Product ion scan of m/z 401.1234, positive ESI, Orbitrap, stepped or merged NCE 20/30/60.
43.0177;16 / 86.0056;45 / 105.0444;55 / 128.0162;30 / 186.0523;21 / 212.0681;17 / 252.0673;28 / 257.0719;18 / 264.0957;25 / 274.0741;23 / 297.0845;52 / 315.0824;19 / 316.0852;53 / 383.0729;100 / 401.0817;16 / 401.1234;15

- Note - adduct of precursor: [M+H]+
- Candidate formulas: C13H15F3N10S (+1.8 ppm), C20H15F3N4O2 (+3.5 ppm), C16H30Cl2N2OS2 (-3.8 ppm), C15H16N10O2S (-4.3 ppm); 91 CHNOPSFCl formulas within 5 ppm
- Elemental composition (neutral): C20H15F3N4O2
- What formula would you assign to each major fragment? 297.0845 C14H12F3N2O2+; 257.0719 C14H10FN2O2+; 105.0444 C6H5N2+
- Classification: Trifluoromethylbenzenes
- functional_groups: ketone; nitrile; urea; benzene ring; pyridine; trifluoromethyl
- Best-matching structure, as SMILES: CC(=O)C1=C(C)N(c2cccc(C(F)(F)F)c2)C(=O)NC1c1ccc(C#N)nc1
